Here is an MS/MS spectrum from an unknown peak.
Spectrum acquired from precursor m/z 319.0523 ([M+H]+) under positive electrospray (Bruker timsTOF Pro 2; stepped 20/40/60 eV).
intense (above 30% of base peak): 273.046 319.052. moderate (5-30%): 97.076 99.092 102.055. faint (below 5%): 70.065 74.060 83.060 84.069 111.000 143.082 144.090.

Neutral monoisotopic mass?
318.0441
Determine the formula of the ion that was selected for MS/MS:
C12H16ClN2O4S+
Top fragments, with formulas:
273.046 C11H14ClN2O2S+, 144.090 C6H12N2O2+, 111.000 C6H4Cl+, 102.055 C4H8NO2+, 99.092 C5H11N2+, 97.076 C5H9N2+
Formula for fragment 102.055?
C4H8NO2+
What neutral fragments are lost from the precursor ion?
CH2O2 (formic acid (or H2O + CO)) to 273.046
Formula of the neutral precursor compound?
C12H15ClN2O4S
How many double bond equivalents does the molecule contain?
6
Which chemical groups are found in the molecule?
carboxylic acid; tertiary amine; sulfonamide; benzene ring; piperazine; aryl chloride
Which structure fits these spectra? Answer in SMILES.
O=C(O)CN1CCN(S(=O)(=O)c2ccc(Cl)cc2)CC1
